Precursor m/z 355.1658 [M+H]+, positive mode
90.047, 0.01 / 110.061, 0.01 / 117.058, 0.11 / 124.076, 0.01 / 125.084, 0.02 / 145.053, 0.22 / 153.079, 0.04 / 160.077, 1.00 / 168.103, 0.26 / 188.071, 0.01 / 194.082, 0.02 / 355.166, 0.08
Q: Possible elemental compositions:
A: C15H25F3N2O2S (-1.0 ppm), C14H28Cl2N4O2 (-1.2 ppm), C20H22N2O4 (+1.6 ppm), C10H23FN8O3S (-3.6 ppm), C18H19FN6O (-5.4 ppm); 66 CHNOPSFCl formulas within 10 ppm
Q: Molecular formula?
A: C20H22N2O4
Q: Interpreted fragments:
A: 168.103 C9H14NO2+; 160.077 C10H10NO+; 153.079 C8H11NO2+; 145.053 C9H7NO+; 117.058 C8H7N+
Q: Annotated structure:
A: c1[nH]c2ccc(OC)cc2c1CC(=O)N(C)c1cc(OC)cc(OC)c1
Q: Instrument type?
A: Bruker timsTOF Pro 2
Q: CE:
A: 20/40/60 eV combined
Q: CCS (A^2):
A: 188.4
